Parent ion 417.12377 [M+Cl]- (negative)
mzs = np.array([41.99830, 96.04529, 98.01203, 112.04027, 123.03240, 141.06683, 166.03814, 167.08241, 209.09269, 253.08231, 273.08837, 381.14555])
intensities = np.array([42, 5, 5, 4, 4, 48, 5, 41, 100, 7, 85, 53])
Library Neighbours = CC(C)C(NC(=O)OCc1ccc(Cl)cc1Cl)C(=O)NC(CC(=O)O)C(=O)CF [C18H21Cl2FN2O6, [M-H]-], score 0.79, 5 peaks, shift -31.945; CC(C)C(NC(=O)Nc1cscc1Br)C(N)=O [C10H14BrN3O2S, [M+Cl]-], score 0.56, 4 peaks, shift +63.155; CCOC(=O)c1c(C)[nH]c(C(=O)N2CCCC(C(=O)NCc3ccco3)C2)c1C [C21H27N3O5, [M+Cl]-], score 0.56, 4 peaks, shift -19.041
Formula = C18H23FN2O6
Fragments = 381.14555 C18H22FN2O6-, 273.08837 C14H13N2O4-, 209.09269 C10H13N2O3-, 141.06683 C6H9N2O2-, 41.99830 CNO-
Smiles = CC(C)C(NC(=O)OCc1ccccc1)C(=O)NC(CC(=O)O)C(=O)CF
Instrument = Orbitrap ID-X, MSn scans merged into one pseudo-MS2
Collision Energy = merged NCE 15/20/40/60
